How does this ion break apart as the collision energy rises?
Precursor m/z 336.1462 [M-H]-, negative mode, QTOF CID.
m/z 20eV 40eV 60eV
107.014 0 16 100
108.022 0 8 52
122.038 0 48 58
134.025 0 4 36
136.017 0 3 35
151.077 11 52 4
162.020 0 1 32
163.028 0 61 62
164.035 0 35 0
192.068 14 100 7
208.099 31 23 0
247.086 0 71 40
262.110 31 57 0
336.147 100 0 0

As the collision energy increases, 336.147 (C17H22NO6-) gives way to 107.014 (C6H3O2-) as the dominant ion.
- Identify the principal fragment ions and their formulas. 262.110 C14H16NO4-, 247.086 C13H13NO4-, 208.099 C11H14NO3-, 192.068 C10H10NO3-, 151.077 C9H11O2-, 134.025 C7H4NO2-, 122.038 C7H6O2-, 108.022 C6H4O2-
- Chemical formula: C17H23NO6
- Structure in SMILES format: CCOc1cc(C(=O)N(CC(=O)O)C2CCOCC2)ccc1OC
